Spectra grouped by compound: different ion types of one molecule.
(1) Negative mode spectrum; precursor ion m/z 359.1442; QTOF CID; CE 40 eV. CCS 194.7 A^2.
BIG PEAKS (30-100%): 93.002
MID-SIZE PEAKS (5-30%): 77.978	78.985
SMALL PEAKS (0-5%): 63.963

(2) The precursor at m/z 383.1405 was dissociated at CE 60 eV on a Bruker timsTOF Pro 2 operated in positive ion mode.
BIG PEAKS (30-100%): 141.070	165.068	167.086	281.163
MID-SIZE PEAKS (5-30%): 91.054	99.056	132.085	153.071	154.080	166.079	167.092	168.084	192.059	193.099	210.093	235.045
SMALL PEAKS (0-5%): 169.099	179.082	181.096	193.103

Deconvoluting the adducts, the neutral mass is 360.1515 from 359.1442 as [M-H]-, 360.1513 from 383.1405 as [M+Na]+.
1. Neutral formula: C19H24N2O3S
2. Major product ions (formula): from the [M-H]- precursor, 93.002 C2H5O2S-, 78.985 CH3O2S-, 77.978 CH2O2S-, 63.963 O2S-
3. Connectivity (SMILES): CS(=O)(=O)CCNC(=O)N1CCC(c2cccc3ccccc23)CC1
4. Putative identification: N-(2-methanesulfonylethyl)-4-(naphthalen-1-yl)piperidine-1-carboxamide
